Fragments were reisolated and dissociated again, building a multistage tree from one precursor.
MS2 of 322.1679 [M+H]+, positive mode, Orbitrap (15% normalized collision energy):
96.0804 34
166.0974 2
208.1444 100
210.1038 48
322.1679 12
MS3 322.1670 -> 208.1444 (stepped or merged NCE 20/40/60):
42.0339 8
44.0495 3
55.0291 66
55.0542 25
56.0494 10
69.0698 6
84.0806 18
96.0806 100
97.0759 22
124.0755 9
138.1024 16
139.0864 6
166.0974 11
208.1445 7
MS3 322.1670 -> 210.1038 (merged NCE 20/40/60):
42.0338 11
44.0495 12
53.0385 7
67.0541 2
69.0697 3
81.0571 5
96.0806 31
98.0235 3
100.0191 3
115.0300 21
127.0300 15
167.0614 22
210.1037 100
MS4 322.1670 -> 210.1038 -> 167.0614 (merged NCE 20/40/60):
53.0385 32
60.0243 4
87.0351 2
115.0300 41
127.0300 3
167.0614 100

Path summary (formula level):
C15H21FN5O2+ -(C4H3FN2O)-> C11H18N3O+
C15H21FN5O2+ -(C5H8N2O)-> C10H13FN3O+ -(C2H5N)-> C8H8FN2O+
- What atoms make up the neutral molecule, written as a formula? C15H20FN5O2
- Proposed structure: CC(C)c1noc(CN2CCC(Oc3ncc(F)cn3)CC2)n1
